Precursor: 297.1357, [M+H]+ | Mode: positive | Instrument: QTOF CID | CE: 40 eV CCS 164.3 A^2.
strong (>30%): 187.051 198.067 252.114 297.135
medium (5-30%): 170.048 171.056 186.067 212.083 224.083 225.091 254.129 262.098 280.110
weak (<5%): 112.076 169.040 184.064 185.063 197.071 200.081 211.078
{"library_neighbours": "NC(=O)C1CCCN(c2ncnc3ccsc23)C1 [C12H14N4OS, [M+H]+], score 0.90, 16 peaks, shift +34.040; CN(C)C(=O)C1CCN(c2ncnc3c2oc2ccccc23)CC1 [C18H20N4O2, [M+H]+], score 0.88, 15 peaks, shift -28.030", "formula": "C16H16N4O2", "fragments": "280.110 C16H14N3O2+; 262.098 C16H12N3O+; 254.129 C15H16N3O+; 252.114 C15H14N3O+; 224.083 C13H10N3O+; 212.083 C12H10N3O+; 198.067 C11H8N3O+; 186.067 C10H8N3O+", "neutral_losses": "H3N (ammonia) to 280.110; CHNO (isocyanic acid) to 254.129; CH3NO (formamide (or NH3 + CO)) to 252.114", "groups": "amide; benzene ring; piperidine; furan; pyrimidine", "smiles": "NC(=O)C1CCCN(c2ncnc3c2oc2ccccc23)C1"}
